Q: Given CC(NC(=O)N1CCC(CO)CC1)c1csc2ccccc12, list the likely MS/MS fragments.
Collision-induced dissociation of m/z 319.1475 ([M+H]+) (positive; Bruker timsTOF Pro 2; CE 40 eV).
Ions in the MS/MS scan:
161.043: 100
128.063: 25
142.087: 22
117.071: 6
116.108: 4
98.097: 4
81.071: 4
99.081: 3
